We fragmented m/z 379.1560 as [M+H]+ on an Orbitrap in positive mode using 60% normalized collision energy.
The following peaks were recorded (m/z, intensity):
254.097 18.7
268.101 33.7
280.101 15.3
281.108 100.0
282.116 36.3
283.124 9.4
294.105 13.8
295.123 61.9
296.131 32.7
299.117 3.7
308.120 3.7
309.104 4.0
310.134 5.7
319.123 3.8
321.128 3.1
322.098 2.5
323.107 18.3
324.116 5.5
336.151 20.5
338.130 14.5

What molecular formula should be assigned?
C24H18N4O
What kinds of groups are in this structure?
lactam; nitrile; benzene ring; indole
Compound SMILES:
Cn1c2ccccc2c2c3c(c4c5ccccc5n(CCC#N)c4c21)CNC3=O
